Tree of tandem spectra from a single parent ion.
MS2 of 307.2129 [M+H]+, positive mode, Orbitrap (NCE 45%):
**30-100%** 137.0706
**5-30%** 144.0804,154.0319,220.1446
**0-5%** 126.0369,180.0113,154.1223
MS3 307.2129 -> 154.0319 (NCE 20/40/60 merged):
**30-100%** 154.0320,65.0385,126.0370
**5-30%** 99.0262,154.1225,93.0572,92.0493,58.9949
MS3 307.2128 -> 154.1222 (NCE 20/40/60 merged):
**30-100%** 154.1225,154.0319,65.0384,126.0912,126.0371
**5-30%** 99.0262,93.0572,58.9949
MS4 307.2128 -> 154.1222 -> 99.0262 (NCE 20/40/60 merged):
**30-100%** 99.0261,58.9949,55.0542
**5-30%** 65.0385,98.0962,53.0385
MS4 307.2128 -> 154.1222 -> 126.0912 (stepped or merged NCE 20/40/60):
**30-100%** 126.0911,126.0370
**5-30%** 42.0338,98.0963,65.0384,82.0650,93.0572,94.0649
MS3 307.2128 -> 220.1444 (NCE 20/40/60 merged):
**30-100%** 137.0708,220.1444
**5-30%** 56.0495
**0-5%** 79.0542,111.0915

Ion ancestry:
C16H27N4O2+ -(C7H11N3O)-> C9H16NO+ -(C2H4)-> C7H12NO+
C16H27N4O2+ -(C4H9NO)-> C12H18N3O+
Formula	C16H26N4O2
Smiles	Cc1nn(C)c(C)c1C(=O)NCC1(N2CCOCC2)CCC1
